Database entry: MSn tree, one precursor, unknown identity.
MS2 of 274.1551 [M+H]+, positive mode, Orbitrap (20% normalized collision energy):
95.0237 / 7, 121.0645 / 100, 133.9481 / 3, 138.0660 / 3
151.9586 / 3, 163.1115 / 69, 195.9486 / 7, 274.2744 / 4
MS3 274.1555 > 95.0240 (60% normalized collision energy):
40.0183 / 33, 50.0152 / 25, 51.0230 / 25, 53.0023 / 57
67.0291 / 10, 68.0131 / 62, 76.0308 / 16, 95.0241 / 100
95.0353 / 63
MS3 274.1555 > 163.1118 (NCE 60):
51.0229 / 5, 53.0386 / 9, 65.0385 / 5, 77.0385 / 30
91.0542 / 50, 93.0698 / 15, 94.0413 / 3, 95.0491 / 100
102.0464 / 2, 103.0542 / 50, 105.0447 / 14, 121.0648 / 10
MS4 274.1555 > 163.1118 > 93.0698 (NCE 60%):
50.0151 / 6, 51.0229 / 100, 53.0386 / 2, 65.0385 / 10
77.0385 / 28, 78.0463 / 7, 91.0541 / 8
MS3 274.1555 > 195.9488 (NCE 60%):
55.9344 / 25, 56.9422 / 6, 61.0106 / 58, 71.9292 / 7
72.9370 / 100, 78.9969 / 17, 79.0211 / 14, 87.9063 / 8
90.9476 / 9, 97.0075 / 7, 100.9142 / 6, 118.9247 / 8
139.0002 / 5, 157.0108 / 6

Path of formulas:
C15H20N3O2+ -(C11H17NO)-> C4H3N2O+
C15H20N3O2+ -(C4H5N3O)-> C11H15O+ -(C4H6O)-> C7H9+
Question: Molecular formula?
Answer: C15H19N3O2
Question: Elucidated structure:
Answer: [nH]1cc(C(=O)NC(C)c2ccc(OC(C)C)cc2)cn1
